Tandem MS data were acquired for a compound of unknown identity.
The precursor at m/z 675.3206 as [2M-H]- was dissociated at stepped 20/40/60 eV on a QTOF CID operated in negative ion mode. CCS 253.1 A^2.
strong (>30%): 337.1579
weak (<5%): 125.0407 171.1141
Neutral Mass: 338.1642
Precursor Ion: C34H45F2N4O8-
Fragments: 171.1141 C8H15N2O2-, 125.0407 C7H6FO-
Formula: C17H23FN2O4
Rdbe: 7
Groups: carboxylic acid; amide; tertiary amine; benzene ring; piperidine; aryl fluoride
Name: 2-({1-[2-(2-fluoro-5-methylphenoxy)acetyl]piperidin-4-yl}(methyl)amino)acetic acid
Smiles: Cc1ccc(F)c(OCC(=O)N2CCC(N(C)CC(=O)O)CC2)c1
